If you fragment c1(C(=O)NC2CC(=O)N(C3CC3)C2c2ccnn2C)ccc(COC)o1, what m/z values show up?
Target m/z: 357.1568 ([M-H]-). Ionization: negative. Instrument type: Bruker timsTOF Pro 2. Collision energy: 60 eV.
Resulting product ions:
+++ (over 30%) at m/z 111.045.
++ (5 to 30%) at m/z 105.045; 107.050; 134.023; 136.040; 146.036; 146.073; 159.044; 160.051; 161.059; 187.074.
